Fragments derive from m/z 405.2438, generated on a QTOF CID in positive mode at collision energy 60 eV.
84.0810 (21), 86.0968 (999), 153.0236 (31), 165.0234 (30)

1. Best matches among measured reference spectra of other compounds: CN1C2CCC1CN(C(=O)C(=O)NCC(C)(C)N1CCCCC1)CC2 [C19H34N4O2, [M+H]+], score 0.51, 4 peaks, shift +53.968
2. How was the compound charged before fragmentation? [M+H]+
3. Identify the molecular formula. C20H32N6OS
4. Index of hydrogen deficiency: 8
5. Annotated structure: c12ncsc1ncnc2NCC1CC(C)(C)CCC1NC(=O)C(C)(C)N(C)C
